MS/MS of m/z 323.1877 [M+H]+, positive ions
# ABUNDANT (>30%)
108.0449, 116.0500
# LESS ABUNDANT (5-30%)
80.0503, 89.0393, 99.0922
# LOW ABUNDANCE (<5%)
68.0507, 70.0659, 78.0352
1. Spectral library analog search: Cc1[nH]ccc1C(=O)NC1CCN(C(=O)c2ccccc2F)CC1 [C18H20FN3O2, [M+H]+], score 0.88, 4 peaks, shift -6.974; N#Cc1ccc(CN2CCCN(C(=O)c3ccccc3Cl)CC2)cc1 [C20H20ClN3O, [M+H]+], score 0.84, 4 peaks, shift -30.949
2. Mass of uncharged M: 322.1794
3. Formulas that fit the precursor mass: C16H23FN4O2 (-0.3 ppm), C19H22N4O (+3.3 ppm), C19H30S2 (+4.8 ppm), C16H26N4OS (-7.2 ppm), C14H22F4N4 (+7.3 ppm); 23 CHNOPSFCl formulas within 10 ppm
4. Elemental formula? C19H22N4O
5. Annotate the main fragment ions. 116.0500 C8H6N+, 108.0449 C6H6NO+, 99.0922 C5H11N2+, 89.0393 C7H5+, 80.0503 C5H6N+
6. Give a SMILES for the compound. [nH]1cc(C)c(C(=O)N2CCCN(Cc3ccc(C#N)cc3)CC2)c1
7. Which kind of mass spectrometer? Bruker timsTOF Pro 2
8. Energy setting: 60 eV
9. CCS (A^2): 180.5
